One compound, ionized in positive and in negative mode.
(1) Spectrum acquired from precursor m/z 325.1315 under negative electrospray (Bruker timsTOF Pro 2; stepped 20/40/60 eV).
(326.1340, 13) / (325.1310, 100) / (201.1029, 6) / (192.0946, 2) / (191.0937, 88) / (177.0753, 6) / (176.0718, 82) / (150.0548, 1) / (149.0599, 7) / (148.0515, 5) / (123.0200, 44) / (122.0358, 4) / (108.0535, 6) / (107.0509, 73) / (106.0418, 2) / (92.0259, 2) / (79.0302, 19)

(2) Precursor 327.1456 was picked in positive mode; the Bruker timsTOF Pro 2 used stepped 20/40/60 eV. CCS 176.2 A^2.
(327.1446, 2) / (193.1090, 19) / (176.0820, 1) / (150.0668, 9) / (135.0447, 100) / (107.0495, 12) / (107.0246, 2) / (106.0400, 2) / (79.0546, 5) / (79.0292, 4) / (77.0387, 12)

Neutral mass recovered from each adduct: 326.1388 from 325.1315 as [M-H]-; 326.1383 from 327.1456 as [M+H]+.
{"formula": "C17H18N4O3", "fragments": "from the [M+H]+ precursor, 193.1090 C9H13N4O+; 150.0668 C7H8N3O+; 135.0447 C8H7O2+; 107.0495 C7H7O+; 77.0387 C6H5+", "smiles": "Cc1ccc(C(=O)N2CCN(C(=O)c3cnccn3)CC2)c(O)c1"}
